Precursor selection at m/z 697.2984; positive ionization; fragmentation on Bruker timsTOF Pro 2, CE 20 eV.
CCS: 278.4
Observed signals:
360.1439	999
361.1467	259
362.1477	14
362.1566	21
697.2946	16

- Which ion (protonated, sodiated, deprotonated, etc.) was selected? [2M+Na]+
- What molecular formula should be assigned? C18H19N5O2
- MS2 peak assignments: 360.1439 C18H19N5NaO2+
